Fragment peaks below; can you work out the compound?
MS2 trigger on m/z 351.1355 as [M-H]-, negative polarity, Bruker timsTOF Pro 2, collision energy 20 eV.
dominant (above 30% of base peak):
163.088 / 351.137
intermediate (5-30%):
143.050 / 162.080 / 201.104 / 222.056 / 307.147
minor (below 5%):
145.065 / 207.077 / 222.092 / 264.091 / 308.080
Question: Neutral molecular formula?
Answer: C20H20N2O4
Question: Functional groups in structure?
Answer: carboxylic acid; amide; benzene ring; pyridine; furan
Question: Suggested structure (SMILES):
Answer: CCCN(C(=O)c1cc(C(=O)O)ccn1)C(C)c1cc2ccccc2o1
